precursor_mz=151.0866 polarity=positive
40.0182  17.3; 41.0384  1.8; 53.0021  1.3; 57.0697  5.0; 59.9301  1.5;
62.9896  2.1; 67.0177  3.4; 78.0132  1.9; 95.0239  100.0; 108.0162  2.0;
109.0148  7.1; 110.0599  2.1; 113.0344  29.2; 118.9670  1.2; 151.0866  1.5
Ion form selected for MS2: [M+H-H2O]+
Candidate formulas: C8H12N2O2 (+0.1 ppm)
Which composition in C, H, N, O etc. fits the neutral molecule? C8H12N2O2
Annotate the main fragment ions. 95.0239 C4H3N2O+, 57.0697 C4H9+
Mass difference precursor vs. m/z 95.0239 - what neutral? C4H8
Number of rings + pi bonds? 4
Moieties: carboxylic acid; pyrazole
Top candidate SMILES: CCC(C)n1ccc(C(=O)O)n1
Which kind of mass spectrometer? Orbitrap ID-X, MSn scans merged into one pseudo-MS2
CE: stepped or merged NCE 20/30/40/60
